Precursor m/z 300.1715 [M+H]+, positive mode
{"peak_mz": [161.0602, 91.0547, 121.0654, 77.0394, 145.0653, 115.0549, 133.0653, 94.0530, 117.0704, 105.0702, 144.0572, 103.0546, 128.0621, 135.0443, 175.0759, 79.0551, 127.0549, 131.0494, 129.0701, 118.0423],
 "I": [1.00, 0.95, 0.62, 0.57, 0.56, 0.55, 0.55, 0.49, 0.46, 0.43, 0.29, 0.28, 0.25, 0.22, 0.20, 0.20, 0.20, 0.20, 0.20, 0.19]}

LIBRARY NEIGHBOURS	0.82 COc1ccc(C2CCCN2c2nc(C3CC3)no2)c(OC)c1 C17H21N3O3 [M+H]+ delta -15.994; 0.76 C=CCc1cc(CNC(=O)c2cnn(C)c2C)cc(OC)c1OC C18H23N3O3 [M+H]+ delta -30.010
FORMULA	C17H21N3O2
PRECURSOR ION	C17H22N3O2+
FRAGMENTS	161.0602 C10H9O2+, 121.0654 C8H9O+, 91.0547 C7H7+
SMILES	COc1ccc(OC)c(C2CCCN2Cc2ncccn2)c1
NAME	2-{[2-(2,5-dimethoxyphenyl)pyrrolidin-1-yl]methyl}pyrimidine
INSTRUMENT	Bruker timsTOF Pro 2
COLLISION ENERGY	60 eV
CCS	167.9
